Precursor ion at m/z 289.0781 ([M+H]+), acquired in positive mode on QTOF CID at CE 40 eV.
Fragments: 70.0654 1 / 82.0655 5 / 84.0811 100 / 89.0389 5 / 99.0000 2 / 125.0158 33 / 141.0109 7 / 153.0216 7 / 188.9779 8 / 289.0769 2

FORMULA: C12H17ClN2O2S
SMILES: Cc1ccc(S(=O)(=O)NCC2CCCN2)c(Cl)c1
